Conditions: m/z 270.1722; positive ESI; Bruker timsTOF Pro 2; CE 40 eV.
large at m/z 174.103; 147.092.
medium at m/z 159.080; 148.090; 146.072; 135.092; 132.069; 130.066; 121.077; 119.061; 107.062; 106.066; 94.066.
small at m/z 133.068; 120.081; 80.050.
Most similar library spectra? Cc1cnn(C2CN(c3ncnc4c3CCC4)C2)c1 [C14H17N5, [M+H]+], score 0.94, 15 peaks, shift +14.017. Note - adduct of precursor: [M+H]+. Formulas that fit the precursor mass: C12H20FN5O (-1.0 ppm), C15H19N5 (+3.3 ppm), C9H21F2N5O2 (-5.2 ppm), C12H25F2NOS (+9.0 ppm); 11 CHNOPSFCl formulas within 10 ppm. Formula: C15H19N5. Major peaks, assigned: 174.103 C10H12N3+, 147.092 C9H11N2+, 146.072 C8H8N3+. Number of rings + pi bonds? 9. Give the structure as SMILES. Cc1cc(C)n(C2CN(c3ncnc4c3CCC4)C2)n1.
